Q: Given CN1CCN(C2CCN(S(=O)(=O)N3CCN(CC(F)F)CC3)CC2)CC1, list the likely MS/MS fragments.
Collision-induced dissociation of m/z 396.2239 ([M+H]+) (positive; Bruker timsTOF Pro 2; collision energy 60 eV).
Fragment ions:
mz	Height	assignment
70.066	0.05	C4H8N+
96.069	0.04
97.076	0.06	C5H9N2+
98.084	0.26	C5H10N2+
99.092	0.20	C5H11N2+
101.108	0.07	C5H13N2+
106.047	0.32	C4H6F2N+
108.062	0.04	C4H8F2N+
120.062	0.19	C5H8F2N+
122.078	0.07	C5H10F2N+
127.067	0.05	C6H8FN2+
129.083	0.09	C6H10FN2+
147.073	0.60	C6H9F2N2+
149.089	1.00	C6H11F2N2+
163.054	0.08
213.050	0.12	C6H11F2N2O2S+
